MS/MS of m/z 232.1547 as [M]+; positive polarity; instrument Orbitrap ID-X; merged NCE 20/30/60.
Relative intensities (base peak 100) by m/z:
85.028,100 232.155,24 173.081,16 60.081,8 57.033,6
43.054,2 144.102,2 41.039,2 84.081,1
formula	C11H22NO4+
name	Isobutyryl-L-carnitine
smiles	CC(C)C(=O)OC(CC(=O)O)C[N+](C)(C)C
